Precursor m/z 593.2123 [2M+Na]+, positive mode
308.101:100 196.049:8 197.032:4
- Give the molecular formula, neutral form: C15H15N3O3
- Write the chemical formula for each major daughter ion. 308.101 C15H15N3NaO3+, 196.049 C9H7N3NaO+
- What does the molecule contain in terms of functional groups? carboxylic acid, amide, pyridine
- Putative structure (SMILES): c1ccnc2nc(C(=O)NC3(CC(=O)O)CCC3)ccc12
- Instrument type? Bruker timsTOF Pro 2
- Energy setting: stepped 20/40/60 eV
- Collision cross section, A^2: 226.1
